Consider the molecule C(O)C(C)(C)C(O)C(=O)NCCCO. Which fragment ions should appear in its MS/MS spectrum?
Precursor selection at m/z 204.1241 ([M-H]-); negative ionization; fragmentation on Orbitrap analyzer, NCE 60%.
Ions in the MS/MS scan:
dominant (above 30% of base peak) | 72.0450 [C3H6NO-], 71.0498 [C4H7O-], 55.0185 [C3H3O-], 44.0137 [CH2NO-], 43.0185 [C2H3O-], 41.9981 [CNO-]
intermediate (5-30%) | 74.0607 [C3H8NO-], 44.9978
